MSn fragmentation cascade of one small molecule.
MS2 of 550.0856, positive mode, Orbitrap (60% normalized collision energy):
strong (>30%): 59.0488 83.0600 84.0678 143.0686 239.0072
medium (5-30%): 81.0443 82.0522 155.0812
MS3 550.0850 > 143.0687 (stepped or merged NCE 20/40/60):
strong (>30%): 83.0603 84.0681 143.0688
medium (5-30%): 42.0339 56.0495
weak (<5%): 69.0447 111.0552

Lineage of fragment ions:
C21H23ClF2N3O8S+ -(C16H14ClF2O6S)-> C5H9N3O2+
Which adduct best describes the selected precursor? [M+H]+. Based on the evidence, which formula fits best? C21H22ClF2N3O8S. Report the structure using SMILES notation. COCCOC(=O)N1CCN(S(=O)(=O)c2cc(F)c(Oc3ccc(Cl)cc3)c(F)c2)C(C(=O)NO)C1.
